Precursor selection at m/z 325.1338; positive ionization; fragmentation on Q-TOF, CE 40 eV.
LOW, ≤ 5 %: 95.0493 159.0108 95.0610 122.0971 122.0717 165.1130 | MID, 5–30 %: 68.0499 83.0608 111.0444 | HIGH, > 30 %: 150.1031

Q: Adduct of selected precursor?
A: [M+H]+
Q: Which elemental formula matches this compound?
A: C14H20N4O3S
Q: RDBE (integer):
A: 7
Q: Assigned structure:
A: CCc1nc2n(n1)CCCC2NS(=O)(=O)c1cc(C)oc1C
